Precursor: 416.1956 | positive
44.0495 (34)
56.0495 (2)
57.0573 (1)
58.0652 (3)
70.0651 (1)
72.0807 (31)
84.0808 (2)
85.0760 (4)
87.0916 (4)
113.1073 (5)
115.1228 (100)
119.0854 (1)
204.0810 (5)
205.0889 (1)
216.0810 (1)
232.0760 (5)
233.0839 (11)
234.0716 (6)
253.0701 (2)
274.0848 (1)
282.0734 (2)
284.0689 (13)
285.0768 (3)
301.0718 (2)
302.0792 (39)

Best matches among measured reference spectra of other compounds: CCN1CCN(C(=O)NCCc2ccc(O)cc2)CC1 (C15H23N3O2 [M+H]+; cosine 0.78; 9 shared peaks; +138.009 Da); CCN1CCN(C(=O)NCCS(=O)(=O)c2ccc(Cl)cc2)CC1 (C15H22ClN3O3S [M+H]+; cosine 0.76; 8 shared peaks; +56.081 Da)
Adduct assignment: [M+H]+
Formulas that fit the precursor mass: C15H31F2N5O2S2 (-1.0 ppm), C15H23F2N9O3 (-2.1 ppm), C23H24F3N3O (+2.8 ppm); 55 CHNOPSFCl formulas within 5 ppm
From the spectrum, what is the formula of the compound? C23H24F3N3O
Can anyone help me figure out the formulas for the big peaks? 302.0792 C17H11F3NO+; 284.0689 C17H9F3N+; 233.0839 C16H11NO+; 232.0760 C16H10NO+; 204.0810 C15H10N+; 115.1228 C6H15N2+; 72.0807 C4H10N+; 44.0495 C2H6N+
Proposed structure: CCN1CCN(C(c2ccc(C(F)(F)F)cc2)c2ccc3cccnc3c2O)CC1
MS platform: Orbitrap ID-X, MSn scans merged into one pseudo-MS2
Energy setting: merged NCE 15/20/40/60
